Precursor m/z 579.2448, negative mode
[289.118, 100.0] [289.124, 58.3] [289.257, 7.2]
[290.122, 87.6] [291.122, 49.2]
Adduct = [2M-H]-
Formula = C15H18N2O4
Fragments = 289.118 C15H17N2O4-
Smiles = COC(C)C(=O)NC(Cc1c[nH]c2ccccc12)C(=O)O
Instrument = Bruker timsTOF Pro 2
Collision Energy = 20 eV
Ccs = 281.8
